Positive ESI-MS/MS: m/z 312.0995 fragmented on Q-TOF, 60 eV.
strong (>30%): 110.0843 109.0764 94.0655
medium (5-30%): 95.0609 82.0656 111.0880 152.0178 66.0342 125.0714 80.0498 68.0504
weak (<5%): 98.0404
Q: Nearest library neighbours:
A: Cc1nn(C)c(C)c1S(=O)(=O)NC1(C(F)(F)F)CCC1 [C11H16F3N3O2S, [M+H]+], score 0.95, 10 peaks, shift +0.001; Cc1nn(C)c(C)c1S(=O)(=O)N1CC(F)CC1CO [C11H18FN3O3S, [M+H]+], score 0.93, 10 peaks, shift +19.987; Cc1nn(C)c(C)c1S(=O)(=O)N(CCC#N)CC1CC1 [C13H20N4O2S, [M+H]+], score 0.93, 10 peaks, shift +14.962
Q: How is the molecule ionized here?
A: [M+H]+
Q: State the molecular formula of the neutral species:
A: C11H16F3N3O2S
Q: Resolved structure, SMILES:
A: FC(F)(F)C1CCCN1S(=O)(=O)c1c(C)nn(C)c1C
Q: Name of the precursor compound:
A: 1,3,5-trimethyl-4-{[2-(trifluoromethyl)pyrrolidin-1-yl]sulfonyl}-1H-pyrazole
